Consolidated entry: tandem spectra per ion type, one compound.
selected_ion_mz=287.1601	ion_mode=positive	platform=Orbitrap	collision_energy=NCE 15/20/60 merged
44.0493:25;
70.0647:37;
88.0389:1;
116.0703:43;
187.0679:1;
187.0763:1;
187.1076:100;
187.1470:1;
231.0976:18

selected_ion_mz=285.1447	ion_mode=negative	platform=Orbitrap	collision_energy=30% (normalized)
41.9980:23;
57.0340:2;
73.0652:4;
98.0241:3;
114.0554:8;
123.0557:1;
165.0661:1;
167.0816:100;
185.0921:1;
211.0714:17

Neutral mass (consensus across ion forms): 286.1528 from 287.1601 as [M+H]+; 286.1520 from 285.1447 as [M-H]-
Formula: C13H22N2O5
Fragments: from the [M-H]- precursor, 211.0714 C9H11N2O4-, 167.0816 C8H11N2O2-, 114.0554 C5H8NO2-, 73.0652 C4H9O-, 41.9980 CNO-
Name: Boc-ala-pro-oh
Smiles: CC(NC(=O)OC(C)(C)C)C(=O)N1CCCC1C(=O)O
